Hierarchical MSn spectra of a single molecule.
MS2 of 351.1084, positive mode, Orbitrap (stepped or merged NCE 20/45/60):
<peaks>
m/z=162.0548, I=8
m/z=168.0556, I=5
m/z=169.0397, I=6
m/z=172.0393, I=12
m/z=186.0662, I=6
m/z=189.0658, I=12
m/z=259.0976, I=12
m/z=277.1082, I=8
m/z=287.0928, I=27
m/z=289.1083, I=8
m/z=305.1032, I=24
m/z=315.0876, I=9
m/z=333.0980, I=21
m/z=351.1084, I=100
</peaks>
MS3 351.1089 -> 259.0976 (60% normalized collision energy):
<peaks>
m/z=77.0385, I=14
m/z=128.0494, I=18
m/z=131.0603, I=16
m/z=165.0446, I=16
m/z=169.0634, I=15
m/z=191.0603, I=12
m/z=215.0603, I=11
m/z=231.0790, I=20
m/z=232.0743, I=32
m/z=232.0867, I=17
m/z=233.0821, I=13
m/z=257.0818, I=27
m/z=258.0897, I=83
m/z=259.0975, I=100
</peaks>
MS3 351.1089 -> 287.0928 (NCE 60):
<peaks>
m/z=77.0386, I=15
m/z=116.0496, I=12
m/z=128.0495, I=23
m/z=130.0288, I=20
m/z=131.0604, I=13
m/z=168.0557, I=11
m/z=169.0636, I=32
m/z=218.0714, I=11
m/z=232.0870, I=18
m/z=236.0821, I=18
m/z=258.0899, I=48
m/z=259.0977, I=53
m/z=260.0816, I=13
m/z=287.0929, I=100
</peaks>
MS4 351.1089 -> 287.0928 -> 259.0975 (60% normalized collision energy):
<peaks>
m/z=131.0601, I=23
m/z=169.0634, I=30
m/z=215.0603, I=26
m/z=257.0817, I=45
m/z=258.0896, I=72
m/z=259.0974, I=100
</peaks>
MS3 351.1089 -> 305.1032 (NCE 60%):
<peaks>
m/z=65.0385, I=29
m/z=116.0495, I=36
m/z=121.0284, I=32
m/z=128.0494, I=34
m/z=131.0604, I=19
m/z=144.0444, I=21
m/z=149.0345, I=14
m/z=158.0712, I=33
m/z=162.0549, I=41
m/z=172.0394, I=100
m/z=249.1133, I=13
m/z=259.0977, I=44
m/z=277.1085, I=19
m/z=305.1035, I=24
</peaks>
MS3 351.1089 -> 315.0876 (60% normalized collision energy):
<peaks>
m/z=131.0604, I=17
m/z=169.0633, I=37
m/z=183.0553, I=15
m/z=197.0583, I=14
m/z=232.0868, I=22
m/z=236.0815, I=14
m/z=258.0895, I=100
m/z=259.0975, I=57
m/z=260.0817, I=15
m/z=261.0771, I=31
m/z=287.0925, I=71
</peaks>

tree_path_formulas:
C18H15N4O4+ -(C2H4O4)-> C16H11N4+
C18H15N4O4+ -(CH4O3)-> C17H11N4O+ -(CO)-> C16H11N4+
C18H15N4O4+ -(CH2O2)-> C17H13N4O2+
C18H15N4O4+ -(H4O2)-> C18H11N4O2+
{"adduct": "[M+H]+", "formula": "C18H14N4O4", "smiles": "O=C(O)c1cccc(Nc2ccnc(Nc3ccccc3C(=O)O)n2)c1"}
